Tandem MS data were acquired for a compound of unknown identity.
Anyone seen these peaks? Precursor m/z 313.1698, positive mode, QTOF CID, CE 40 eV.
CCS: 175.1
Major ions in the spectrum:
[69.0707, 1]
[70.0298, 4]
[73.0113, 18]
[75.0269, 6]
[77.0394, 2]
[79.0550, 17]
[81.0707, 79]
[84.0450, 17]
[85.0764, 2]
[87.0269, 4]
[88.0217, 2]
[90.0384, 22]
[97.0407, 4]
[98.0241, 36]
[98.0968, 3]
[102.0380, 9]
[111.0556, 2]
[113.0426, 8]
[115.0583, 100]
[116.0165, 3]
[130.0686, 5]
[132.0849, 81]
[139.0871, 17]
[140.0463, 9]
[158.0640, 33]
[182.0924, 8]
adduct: [M+H]+
formula: C14H24N4O2S
smiles: CC1CN(C(=O)NCCc2nc(C(C)C)no2)CC(C)S1
